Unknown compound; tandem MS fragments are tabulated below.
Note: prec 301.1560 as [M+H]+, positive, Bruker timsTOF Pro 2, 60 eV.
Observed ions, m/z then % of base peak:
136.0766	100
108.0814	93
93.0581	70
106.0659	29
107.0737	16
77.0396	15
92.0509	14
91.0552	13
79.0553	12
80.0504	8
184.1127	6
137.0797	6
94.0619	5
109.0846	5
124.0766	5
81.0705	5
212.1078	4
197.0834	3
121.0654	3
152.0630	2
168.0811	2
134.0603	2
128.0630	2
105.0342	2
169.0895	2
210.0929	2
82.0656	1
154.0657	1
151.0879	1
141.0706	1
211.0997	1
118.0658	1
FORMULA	C17H20N2O3
SMILES	COC(C(=O)NCc1c(C)cc(C)[nH]c1=O)c1ccccc1
